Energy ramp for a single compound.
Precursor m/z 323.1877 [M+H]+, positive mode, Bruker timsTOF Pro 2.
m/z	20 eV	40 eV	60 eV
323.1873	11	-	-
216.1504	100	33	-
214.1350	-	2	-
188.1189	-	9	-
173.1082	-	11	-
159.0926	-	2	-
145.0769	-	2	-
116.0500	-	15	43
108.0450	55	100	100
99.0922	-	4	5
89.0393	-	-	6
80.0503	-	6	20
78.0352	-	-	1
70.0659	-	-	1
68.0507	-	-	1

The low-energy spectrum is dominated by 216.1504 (C13H18N3+), the high-energy spectrum by 108.0450 (C6H6NO+).
{"formula": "C19H22N4O", "name": "4-{[4-(4-methyl-1H-pyrrole-3-carbonyl)-1,4-diazepan-1-yl]methyl}benzonitrile", "smiles": "Cc1c[nH]cc1C(=O)N1CCCN(Cc2ccc(C#N)cc2)CC1"}
